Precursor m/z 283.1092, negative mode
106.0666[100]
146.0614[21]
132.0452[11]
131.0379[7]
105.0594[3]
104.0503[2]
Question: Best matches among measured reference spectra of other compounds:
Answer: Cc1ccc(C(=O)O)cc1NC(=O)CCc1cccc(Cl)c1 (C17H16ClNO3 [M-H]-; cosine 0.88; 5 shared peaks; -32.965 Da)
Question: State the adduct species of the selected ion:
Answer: [M-H]-
Question: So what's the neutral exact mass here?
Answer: 284.1161
Question: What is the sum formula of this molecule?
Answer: C16H16N2O3
Question: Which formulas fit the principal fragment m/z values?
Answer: 146.0614 C9H8NO-; 132.0452 C8H6NO-; 131.0379 C8H5NO-; 106.0666 C7H8N-; 105.0594 C7H7N-
Question: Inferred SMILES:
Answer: Cc1ccc(CC(=O)Nc2ccc(C(=O)O)c(C)c2)cn1
Question: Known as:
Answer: 2-methyl-4-[2-(6-methylpyridin-3-yl)acetamido]benzoic acid
Question: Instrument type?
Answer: Bruker timsTOF Pro 2
Question: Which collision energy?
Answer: 60 eV
Question: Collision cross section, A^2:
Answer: 171.8
